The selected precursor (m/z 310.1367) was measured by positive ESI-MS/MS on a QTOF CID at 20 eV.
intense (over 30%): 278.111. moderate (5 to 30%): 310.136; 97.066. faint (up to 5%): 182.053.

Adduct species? [M+H]+. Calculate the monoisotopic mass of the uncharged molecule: 309.1289. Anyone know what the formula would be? C15H17F2N3O2. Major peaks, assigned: 278.111 C14H14F2N3O+; 182.053 C8H6F2N3+; 97.066 C6H9O+. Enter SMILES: COC1(CNc2ncnc3cc(F)c(F)cc23)CCOCC1. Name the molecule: 6,7-difluoro-N-[(4-methoxyoxan-4-yl)methyl]quinazolin-4-amine.
